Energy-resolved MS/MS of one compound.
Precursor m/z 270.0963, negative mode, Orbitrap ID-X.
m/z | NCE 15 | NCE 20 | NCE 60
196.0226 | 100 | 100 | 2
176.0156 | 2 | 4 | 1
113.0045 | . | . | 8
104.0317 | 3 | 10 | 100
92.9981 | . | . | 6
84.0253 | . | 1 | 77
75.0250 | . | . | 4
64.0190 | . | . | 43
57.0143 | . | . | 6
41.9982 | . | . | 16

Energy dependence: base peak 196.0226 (C6H5F3NO3-) at low CE -> 104.0317 (C4H4F2N-) at high CE.
The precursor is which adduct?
[M-H]-
Major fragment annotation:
196.0226 C6H5F3NO3-, 104.0317 C4H4F2N-, 64.0190 C4H2N-, 41.9982 CNO-
From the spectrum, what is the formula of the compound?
C10H16F3NO4
Structure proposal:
O=C(O)C(CCC(F)(F)F)NC(=O)OC(C)(C)C
